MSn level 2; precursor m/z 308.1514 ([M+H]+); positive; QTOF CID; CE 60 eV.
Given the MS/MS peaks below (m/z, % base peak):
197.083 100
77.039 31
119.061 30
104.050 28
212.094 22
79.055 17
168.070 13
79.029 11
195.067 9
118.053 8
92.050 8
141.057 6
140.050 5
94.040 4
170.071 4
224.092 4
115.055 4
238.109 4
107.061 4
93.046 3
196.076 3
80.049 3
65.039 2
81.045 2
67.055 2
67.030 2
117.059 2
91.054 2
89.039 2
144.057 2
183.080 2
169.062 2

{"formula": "C17H17N5O", "groups": "benzene ring", "smiles": "c1ccc(-c2nnc3ccc(NC4CC5CCC4O5)nn23)cc1"}
